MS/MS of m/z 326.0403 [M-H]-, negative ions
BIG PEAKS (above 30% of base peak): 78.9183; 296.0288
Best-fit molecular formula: C14H18BrNO3. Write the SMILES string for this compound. CC(CO)(NC(=O)C1CC(O)C1)c1cccc(Br)c1. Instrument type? Bruker timsTOF Pro 2. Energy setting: 20/40/60 eV combined. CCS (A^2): 169.0.
